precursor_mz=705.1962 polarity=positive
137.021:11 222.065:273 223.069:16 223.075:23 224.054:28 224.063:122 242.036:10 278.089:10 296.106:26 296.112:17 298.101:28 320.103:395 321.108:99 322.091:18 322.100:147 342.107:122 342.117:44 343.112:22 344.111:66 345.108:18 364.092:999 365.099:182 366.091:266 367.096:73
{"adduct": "[2M+Na]+", "formula": "C16H20ClNO5", "groups": "carboxylic acid, amide, benzene ring, aryl chloride", "smiles": "CC(C)COc1ccc(NC(=O)C2(C(=O)O)CCCO2)cc1Cl", "instrument": "Bruker timsTOF Pro 2", "collision_energy": "40 eV", "ccs": "258.0"}
